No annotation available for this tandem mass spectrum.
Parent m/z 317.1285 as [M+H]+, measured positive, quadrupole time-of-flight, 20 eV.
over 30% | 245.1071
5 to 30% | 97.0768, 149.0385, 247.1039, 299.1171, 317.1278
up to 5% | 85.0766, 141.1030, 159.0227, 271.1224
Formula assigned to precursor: C12H21N4O4S+
Formula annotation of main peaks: 299.1171 C12H19N4O3S+, 245.1071 C9H17N4O2S+, 159.0227 C5H7N2O2S+, 97.0768 C5H9N2+
Formula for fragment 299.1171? C12H19N4O3S+
Formula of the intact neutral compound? C12H20N4O4S
Rings/DBs: 5
Connectivity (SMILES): CCn1cc(S(=O)(=O)N2CCN(C(=O)C(C)O)CC2)cn1
What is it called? 1-{4-[(1-ethyl-1H-pyrazol-4-yl)sulfonyl]piperazin-1-yl}-2-hydroxypropan-1-one
